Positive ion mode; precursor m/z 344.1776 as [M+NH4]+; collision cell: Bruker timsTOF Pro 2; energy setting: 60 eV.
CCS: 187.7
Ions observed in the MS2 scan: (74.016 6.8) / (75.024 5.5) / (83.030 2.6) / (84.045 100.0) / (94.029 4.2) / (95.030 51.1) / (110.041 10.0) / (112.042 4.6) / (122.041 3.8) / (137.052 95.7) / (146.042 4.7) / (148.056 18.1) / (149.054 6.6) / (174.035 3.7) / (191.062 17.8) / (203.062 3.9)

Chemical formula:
C16H20F2N2O3
Structure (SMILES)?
O=C(CCc1cc(F)ccc1F)NCCC(=O)N1CCOCC1
Proper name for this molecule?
3-(2,5-difluorophenyl)-N-[3-(morpholin-4-yl)-3-oxopropyl]propanamide
